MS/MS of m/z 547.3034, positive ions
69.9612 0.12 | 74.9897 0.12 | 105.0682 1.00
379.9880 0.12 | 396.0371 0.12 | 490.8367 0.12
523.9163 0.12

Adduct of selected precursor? [2M+H]+. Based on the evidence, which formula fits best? C15H19N3O2. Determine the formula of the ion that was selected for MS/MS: C30H39N6O4+. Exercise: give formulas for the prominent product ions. 105.0682 C8H9+. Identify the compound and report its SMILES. Cc1nnc(COc2ccc(OCC3CC3)cc2)n1C. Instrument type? Bruker timsTOF Pro 2. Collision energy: 60 eV. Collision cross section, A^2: 230.9.
